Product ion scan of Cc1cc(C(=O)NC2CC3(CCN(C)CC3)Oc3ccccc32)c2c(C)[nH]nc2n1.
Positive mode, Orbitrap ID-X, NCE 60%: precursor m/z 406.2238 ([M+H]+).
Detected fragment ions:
high, 30-100%: 44.0495
mid, 5-30%: 70.0651; 112.1121; 145.0649; 146.0713; 174.0665; 191.0929
low, 0-5%: 42.0339; 107.0491; 108.0808; 109.0887; 110.0966
